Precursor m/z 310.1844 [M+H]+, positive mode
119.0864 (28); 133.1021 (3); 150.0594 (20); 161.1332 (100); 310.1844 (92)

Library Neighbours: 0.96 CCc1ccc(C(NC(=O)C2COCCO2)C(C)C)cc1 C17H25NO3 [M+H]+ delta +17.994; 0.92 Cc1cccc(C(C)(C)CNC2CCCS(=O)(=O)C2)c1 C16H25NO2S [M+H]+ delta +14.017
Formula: C17H27NO2S
Smiles: CCc1ccc(C(C)(C)CNC2CCCS(=O)(=O)C2)cc1
Instrument: Bruker timsTOF Pro 2
Collision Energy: 20 eV
